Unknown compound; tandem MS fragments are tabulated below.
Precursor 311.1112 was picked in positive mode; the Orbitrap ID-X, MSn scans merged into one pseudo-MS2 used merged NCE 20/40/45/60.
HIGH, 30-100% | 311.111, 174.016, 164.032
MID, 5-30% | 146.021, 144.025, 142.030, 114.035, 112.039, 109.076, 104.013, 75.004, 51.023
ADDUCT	[M+H]+
NEUTRAL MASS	310.1041
PRECURSOR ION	C14H14F3N4O+
FRAGMENTS	174.016 C7H3F3NO+, 146.021 C6H3F3N+, 109.076 C6H9N2+, 104.013 C6H2NO+, 51.023 C4H3+
FORMULA	C14H13F3N4O
RDBE	9
GROUPS	amide; pyridine; imidazole; trifluoromethyl
SMILES	O=C(c1ccc(C(F)(F)F)nc1)N1CC(Cn2ccnc2)C1
NAME	5-{3-[(1H-imidazol-1-yl)methyl]azetidine-1-carbonyl}-2-(trifluoromethyl)pyridine
